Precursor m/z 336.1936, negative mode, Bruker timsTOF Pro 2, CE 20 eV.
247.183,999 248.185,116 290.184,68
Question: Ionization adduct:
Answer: [M+HCOO]-
Question: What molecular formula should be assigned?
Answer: C16H25N3O2
Question: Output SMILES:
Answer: CCC(C)C(NC(N)=O)C(=O)NCC(C)c1ccccc1
Question: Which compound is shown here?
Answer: 2-(carbamoylamino)-3-methyl-N-(2-phenylpropyl)pentanamide
